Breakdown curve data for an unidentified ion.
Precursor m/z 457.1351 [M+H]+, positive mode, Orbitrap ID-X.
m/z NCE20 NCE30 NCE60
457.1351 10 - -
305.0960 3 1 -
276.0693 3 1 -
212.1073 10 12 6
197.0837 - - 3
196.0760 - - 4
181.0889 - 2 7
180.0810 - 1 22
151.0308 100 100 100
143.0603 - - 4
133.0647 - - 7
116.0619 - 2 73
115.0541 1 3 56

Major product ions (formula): 151.0308 C9H8Cl+, 116.0619 C9H8+, 115.0541 C9H7+
Formula: C24H25ClN2O3S
Resolved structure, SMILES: COc1ccc(S(=O)(=O)Nc2ccccc2CN(C)CC=Cc2ccc(Cl)cc2)cc1
Q: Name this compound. kn-92
